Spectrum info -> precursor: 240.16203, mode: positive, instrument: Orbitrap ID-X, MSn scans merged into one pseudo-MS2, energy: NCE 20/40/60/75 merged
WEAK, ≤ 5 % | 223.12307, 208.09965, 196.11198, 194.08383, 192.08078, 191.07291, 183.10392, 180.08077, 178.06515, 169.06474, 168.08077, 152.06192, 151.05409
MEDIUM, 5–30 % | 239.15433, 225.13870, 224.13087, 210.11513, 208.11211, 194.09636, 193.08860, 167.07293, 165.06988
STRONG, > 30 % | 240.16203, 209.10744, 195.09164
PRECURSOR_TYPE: [M]+
MONOISOTOPIC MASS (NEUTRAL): 240.1626
Formulas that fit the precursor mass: C16H20N2 (-0.3 ppm), C6H18F2N8 (+1.4 ppm)
What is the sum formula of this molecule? C16H20N2
Observed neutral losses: CH3 (a methyl radical) to 225.13870
Rings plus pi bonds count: 8
Class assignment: Biphenyls and derivatives
Identify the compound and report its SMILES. c1(C)cc(-c2cc(C)c(N)c(C)c2)cc(C)c1N
What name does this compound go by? 3,3',5,5'-Tetramethylbenzidine
